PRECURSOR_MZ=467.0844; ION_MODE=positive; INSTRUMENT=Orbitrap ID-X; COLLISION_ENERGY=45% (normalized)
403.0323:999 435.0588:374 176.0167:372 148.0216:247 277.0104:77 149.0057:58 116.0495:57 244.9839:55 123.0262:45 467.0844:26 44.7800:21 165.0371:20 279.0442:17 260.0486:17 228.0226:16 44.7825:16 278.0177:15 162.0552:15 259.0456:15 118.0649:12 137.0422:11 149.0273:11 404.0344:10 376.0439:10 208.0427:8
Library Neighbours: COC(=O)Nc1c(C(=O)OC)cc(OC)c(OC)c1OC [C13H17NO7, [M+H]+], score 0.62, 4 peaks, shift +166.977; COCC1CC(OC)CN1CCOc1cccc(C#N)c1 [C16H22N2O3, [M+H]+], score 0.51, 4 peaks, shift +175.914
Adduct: [M+H]+
Candidate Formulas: C22H18N4O4S2 (+0.4 ppm), C20H22Cl2F2O6 (+2.1 ppm), C18H19Cl2F3N4O3 (-3.2 ppm), C9H21Cl2F4N8O3P (-3.5 ppm); 228 CHNOPSFCl formulas within 5 ppm
Formula: C22H18N4O4S2
Fragments: 435.0588 C21H15N4O3S2+, 403.0323 C20H11N4O2S2+
Groups: methoxy, carbamate, benzene ring, thiazole
Smiles: COC(=O)Nc1sc(-c2nc(-c3ccccc3)c(NC(=O)OC)s2)nc1-c1ccccc1
